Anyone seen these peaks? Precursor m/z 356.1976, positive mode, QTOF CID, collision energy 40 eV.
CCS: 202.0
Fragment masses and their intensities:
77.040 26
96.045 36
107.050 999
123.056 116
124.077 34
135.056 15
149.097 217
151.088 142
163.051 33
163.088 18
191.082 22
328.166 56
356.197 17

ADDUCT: [M+H]+
PRECURSOR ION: C20H26N3O3+
FORMULA: C20H25N3O3
SMILES: CCCOc1ccc(CNC(=O)Cn2cnc(C3CCC3)cc2=O)cc1
NAME: 2-(4-cyclobutyl-6-oxo-1,6-dihydropyrimidin-1-yl)-N-[(4-propoxyphenyl)methyl]acetamide
